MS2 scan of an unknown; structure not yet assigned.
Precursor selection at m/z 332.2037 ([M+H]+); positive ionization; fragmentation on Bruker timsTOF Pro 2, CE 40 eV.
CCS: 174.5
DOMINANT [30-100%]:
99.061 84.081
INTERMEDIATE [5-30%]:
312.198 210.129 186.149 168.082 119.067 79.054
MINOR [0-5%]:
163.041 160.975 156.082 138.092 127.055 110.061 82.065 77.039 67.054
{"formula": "C17H27F2NO3", "smiles": "O=C(C1CCC(F)(F)CC1)N1CCC(OCC2CCOC2)CC1"}
